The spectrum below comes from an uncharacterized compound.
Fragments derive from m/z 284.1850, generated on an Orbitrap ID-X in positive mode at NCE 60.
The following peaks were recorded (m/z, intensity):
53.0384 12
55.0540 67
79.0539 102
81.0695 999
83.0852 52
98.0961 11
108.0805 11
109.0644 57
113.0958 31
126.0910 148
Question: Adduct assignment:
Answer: [M+H]+
Question: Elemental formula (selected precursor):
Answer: C15H26NO4+
Question: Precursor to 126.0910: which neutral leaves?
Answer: C8H14O3
Question: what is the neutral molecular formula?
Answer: C15H25NO4
Question: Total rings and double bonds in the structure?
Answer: 4
Question: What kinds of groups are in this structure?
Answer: carboxylic acid, amide, methoxy
Question: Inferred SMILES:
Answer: COC1(C(=O)NC2CCC(C(=O)O)CC2)CCCCC1
